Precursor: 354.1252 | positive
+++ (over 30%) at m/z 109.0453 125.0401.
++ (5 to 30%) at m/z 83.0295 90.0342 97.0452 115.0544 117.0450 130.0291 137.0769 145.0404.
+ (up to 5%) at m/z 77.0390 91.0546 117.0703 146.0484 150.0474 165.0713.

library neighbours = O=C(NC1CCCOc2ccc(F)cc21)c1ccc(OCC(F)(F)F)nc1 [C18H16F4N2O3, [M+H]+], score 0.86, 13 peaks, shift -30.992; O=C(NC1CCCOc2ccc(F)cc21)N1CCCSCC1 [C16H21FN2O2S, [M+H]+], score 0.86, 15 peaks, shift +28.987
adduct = [M+H]+
formula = C19H16FN3O3
diagnostic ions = 109.0453 = fluorobenzyl, 91.0546 = benzyl/tropylium, 77.0390 = phenyl
smiles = O=C(NC1CCCOc2ccc(F)cc21)c1n[nH]c(=O)c2ccccc12
name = N-(7-fluoro-2,3,4,5-tetrahydro-1-benzoxepin-5-yl)-4-oxo-3,4-dihydrophthalazine-1-carboxamide
instrument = Bruker timsTOF Pro 2
collision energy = 60 eV
ccs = 181.2
